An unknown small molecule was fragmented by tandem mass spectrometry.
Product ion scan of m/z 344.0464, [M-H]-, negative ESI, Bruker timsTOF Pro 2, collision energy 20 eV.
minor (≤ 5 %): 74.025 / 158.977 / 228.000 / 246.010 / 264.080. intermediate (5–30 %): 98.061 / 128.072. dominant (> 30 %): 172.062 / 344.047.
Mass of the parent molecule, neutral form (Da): 345.0535
Precursor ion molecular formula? C15H16Cl2NO4-
Exercise: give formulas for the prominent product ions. 264.080 C14H15ClNO2-; 246.010 C10H10Cl2NO2-; 172.062 C7H10NO4-; 128.072 C6H10NO2-; 98.061 C5H8NO-
Fragment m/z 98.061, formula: C5H8NO-
To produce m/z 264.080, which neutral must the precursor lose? CHClO2
Provide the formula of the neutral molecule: C15H17Cl2NO4
Sum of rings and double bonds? 7
Contained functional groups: carboxylic acid, amide, benzene ring, aryl chloride
Best-matching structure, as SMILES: O=C(O)CN(CCc1ccc(Cl)cc1Cl)C(=O)C1CCOC1
